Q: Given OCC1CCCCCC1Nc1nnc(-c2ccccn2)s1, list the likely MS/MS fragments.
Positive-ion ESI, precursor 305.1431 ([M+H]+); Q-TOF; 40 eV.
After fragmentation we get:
TALL (over 30%): m/z 179.039
MEDIUM (5 to 30%): m/z 105.045; 137.018
SHORT (up to 5%): m/z 75.002; 81.070; 109.102; 162.013
CCS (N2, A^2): 172.1
